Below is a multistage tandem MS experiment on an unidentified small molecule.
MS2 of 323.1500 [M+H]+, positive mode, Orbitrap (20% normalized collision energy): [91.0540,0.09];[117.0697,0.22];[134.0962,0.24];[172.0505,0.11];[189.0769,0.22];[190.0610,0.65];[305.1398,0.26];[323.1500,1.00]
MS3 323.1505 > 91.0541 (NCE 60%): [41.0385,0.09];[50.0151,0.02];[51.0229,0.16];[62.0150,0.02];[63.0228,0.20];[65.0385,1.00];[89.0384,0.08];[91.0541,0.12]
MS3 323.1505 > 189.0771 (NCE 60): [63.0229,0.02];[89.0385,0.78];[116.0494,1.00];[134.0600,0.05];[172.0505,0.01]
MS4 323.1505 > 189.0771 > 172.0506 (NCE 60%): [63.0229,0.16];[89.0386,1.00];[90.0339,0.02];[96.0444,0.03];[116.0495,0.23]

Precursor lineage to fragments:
C18H19N4O2+ -(C11H12N4O2)-> C7H7+
C18H19N4O2+ -(C9H10O)-> C9H9N4O+ -(H3N)-> C9H6N3O+
Neutral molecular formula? C18H18N4O2
Any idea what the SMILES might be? O=C(NC(CO)Cc1ccccc1)c1cc(-c2ccccn2)n[nH]1
